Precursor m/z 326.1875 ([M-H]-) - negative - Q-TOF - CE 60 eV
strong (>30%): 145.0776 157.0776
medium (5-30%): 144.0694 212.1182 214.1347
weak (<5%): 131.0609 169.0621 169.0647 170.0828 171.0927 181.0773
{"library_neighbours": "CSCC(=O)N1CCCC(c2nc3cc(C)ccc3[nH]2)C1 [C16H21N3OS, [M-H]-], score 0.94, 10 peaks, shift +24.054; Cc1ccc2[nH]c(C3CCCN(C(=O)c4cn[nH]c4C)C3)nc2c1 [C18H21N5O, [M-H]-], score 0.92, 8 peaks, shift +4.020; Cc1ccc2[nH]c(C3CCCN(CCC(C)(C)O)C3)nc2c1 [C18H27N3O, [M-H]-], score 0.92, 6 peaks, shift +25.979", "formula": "C19H25N3O2", "fragments": "214.1347 C13H16N3-, 212.1182 C13H14N3-, 157.0776 C10H9N2-, 145.0776 C9H9N2-, 144.0694 C9H8N2-", "smiles": "COC(C(=O)N1CCCC(c2nc3cc(C)ccc3[nH]2)C1)C1CC1"}
